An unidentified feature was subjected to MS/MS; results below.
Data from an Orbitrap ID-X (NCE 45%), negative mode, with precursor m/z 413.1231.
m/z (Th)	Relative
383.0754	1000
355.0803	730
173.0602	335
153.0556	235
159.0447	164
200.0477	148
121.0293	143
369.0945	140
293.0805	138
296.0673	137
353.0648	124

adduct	[M-H]-
formula	C22H22O8
np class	Shikimates and Phenylpropanoids > Lignans
groups	lactone, phenol, methoxy, benzene ring
name	beta-Peltatin
smiles	COc1cc(C2c3cc4c(c(O)c3CC3COC(=O)C32)OCO4)cc(OC)c1OC
